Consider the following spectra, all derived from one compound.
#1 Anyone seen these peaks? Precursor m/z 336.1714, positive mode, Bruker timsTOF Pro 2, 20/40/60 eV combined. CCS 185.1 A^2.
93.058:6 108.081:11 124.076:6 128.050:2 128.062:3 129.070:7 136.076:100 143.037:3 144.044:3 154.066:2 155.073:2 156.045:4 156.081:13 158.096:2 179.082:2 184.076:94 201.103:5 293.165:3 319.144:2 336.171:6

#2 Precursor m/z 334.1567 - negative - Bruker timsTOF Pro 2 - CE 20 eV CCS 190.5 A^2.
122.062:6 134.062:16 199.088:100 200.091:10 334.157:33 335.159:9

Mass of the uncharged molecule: 335.1641 from 336.1714 as [M+H]+; 335.1640 from 334.1567 as [M-H]-.
1. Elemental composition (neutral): C20H21N3O2
2. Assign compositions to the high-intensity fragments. from the [M-H]- precursor, 199.088 C12H11N2O-, 134.062 C8H8NO-, 122.062 C7H8NO-
3. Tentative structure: c1cccc2c1c(C(=O)NCc1c(C)cc(C)[nH]c1=O)cn2CC=C
